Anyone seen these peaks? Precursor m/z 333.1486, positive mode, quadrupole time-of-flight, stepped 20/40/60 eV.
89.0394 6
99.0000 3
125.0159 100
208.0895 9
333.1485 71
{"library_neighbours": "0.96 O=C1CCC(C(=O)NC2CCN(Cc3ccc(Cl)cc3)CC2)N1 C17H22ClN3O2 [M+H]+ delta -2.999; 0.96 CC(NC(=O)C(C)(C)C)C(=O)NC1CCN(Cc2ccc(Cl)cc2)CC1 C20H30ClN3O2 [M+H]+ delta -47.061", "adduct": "[M+H]+", "candidate_formulas": "C10H20F4N6S (+2.1 ppm), C15H26ClN2O2P (-2.2 ppm), C17H21ClN4O (+2.8 ppm), C12H23F3N2O3S (+9.6 ppm); 58 CHNOPSFCl formulas within 10 ppm", "formula": "C17H21ClN4O", "fragments": "208.0895 C12H15ClN+; 125.0159 C7H6Cl+; 89.0394 C7H5+", "diagnostic_ions": "125.0159 = chlorobenzyl", "smiles": "N(C(=O)c1ccnn1C)C1CCN(Cc2ccc(Cl)cc2)CC1"}
